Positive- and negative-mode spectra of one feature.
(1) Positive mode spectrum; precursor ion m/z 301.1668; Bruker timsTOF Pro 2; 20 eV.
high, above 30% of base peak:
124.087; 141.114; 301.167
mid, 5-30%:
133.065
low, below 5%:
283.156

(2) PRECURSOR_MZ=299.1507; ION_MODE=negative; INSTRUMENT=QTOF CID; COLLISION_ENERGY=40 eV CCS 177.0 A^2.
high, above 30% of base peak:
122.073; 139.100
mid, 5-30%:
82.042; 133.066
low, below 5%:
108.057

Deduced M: 300.1595 from 301.1668 as [M+H]+; 300.1580 from 299.1507 as [M-H]-.
Question: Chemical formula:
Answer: C16H20N4O2
Question: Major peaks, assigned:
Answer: from the [M+H]+ precursor, 141.114 C6H13N4+; 133.065 C9H9O+; 124.087 C6H10N3+
Question: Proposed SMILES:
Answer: CCC(NC(=O)C1CCOc2ccccc21)c1nc(C)n[nH]1
